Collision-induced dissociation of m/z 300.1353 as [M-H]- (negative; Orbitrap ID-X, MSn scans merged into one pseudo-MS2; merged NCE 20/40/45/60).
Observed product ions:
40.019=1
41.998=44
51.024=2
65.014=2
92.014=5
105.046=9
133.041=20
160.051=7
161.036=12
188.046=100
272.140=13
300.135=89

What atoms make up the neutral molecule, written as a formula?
C16H19N3O3
Precursor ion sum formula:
C16H18N3O3-
Key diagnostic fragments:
41.998 = cyanate
Resolved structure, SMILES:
O=C(c1cc(-c2ccoc2)n[nH]1)N1CC(C2CCOCC2)C1
